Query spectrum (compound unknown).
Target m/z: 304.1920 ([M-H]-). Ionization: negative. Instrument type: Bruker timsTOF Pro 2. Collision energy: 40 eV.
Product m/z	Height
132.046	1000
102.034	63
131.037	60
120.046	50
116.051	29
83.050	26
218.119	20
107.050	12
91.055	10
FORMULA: C18H27NO3
SMILES: CC(C)(C)OCc1ccccc1C(=O)NCC1CCCC1O
